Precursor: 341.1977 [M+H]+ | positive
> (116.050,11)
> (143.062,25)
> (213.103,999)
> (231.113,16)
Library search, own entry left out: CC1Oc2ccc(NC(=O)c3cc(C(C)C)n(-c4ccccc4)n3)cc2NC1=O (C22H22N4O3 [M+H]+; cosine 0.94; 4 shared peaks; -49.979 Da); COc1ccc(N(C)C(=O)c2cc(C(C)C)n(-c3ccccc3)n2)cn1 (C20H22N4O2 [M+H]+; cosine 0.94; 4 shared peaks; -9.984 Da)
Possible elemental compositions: C11H26ClFN8O (+0.6 ppm), C19H24N4O2 (+1.5 ppm), C12H21FN10O (+6.0 ppm), C12H29FN6S2 (+7.4 ppm); 39 CHNOPSFCl formulas within 10 ppm
Assigned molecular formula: C19H24N4O2
PRECURSOR_FORMULA: C19H25N4O2+
Can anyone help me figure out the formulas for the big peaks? 213.103 C13H13N2O+
Functional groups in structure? amide; benzene ring; pyrrolidine; pyrazole
Translate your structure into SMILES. CC(C)c1cc(C(=O)N2CC(C)C(C(N)=O)C2)nn1-c1ccccc1
Instrument: Bruker timsTOF Pro 2
CE: 40 eV
CCS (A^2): 187.8
